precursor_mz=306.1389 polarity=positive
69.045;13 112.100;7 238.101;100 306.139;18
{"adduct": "[M+H]+", "neutral_mass": "305.1310", "formula": "C14H19N5OS", "fragments": "238.101 C11H16N3OS+; 112.100 C6H12N2+; 69.045 C3H5N2+", "groups": "amide, tertiary amine, piperazine, imidazole", "smiles": "CCN1CCN(C(=O)c2csnc2C)CC1c1ncc[nH]1", "instrument": "Bruker timsTOF Pro 2", "collision_energy": "20 eV", "ccs": "168.7"}
